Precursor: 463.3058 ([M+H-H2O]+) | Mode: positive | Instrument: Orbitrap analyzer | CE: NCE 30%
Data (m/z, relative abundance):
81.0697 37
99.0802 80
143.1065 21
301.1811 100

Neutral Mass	480.3087
Precursor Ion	C27H43O6+
Fragments	301.1811 C19H25O3+; 99.0802 C6H11O+; 81.0697 C6H9+
Formula	C27H44O7
Rdbe	6
Class	Steroids and steroid derivatives / Bile acids, alcohols and derivatives
Np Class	Terpenoids; Steroids
Groups	ketone, alcohol, steroid-type tetracycle
Smiles	CC(C)(O)CCC(O)C(C)(O)C1CCC2(O)C3=CC(=O)C4CC(O)C(O)CC4(C)C3CCC12C
Name	20-HYDROXYECDYSONE
Reported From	Rhaponticum carthamoides, Ajuga reptans, Rhaponticum integrifolium, among others
